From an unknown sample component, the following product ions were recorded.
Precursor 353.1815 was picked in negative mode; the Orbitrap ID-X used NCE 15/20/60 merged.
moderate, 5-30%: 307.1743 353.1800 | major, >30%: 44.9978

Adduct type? [M+HCOO]-. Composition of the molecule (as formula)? C14H28O7. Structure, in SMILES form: CC(C)CCC(O)CCOC1OC(CO)C(O)C(O)C1O.
